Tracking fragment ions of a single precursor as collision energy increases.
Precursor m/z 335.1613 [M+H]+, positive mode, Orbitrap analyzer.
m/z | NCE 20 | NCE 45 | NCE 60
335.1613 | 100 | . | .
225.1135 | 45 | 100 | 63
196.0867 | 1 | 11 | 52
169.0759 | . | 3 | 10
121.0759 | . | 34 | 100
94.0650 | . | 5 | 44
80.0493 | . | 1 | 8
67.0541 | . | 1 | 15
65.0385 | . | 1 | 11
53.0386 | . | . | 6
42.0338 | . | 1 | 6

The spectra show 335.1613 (C18H19N6O+) as the strongest signal at low energy, with 121.0759 (C7H9N2+) taking its place at high energy.
Main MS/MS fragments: 225.1135 C13H13N4+; 196.0867 C12H10N3+; 121.0759 C7H9N2+
Formula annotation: C18H18N6O
Translate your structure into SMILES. c1(-c2nc3c(c(NCc4nc(C5CC5)no4)n2)CCC3)cccnc1
